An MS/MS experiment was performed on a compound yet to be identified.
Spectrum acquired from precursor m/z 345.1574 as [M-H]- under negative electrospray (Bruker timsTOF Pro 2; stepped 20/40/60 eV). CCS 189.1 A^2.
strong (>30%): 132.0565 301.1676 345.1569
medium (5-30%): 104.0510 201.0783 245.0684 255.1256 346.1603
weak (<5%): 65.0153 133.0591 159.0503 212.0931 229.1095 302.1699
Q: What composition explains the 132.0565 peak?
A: C7H6N3-
Q: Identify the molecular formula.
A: C17H22N4O4
Q: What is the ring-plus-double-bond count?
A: 9
Q: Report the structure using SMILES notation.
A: c1nn2ccc(C)nc2c1C(=O)NC1(C(=O)O)CC(OCC)C1(C)C
